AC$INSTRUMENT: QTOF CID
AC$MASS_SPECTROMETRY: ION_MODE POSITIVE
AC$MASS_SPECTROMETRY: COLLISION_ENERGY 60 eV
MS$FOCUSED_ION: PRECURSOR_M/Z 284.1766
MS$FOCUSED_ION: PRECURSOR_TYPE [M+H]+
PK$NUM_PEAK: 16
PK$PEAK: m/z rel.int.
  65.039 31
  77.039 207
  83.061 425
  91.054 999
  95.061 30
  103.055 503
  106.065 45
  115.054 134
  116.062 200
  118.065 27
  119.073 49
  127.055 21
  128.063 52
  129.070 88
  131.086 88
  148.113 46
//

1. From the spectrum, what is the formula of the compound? C17H21N3O
2. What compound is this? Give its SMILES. Cc1cnn(CCC(=O)NCC2(c3ccccc3)CC2)c1
3. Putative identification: 3-(4-methyl-1H-pyrazol-1-yl)-N-[(1-phenylcyclopropyl)methyl]propanamide
